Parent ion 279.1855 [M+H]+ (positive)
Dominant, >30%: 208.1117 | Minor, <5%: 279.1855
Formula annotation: C19H22N2. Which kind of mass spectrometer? Orbitrap ID-X. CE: NCE 20.
